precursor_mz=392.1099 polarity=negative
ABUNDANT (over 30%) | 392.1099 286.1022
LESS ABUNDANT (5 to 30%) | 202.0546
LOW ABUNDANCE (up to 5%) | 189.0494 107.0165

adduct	[M-H]-
candidate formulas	C23H17F2NO3 (-1.2 ppm), C18H23N3O3S2 (-2.3 ppm), C14H20F5NO6 (-9.9 ppm); 142 CHNOPSFCl formulas within 10 ppm
formula	C18H23N3O3S2
precursor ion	C18H22N3O3S2-
fragments	286.1022 C15H16N3OS-, 202.0546 C8H12NO3S-
rdbe	9
groups	amide; sulfonamide; benzene ring; pyrrolidine; thiazole
smiles	CCCS(=O)(=O)N1CCCC1C(=O)Nc1ccc2nc(C3CC3)sc2c1
instrument	Bruker timsTOF Pro 2
collision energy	20 eV
ccs	209.4
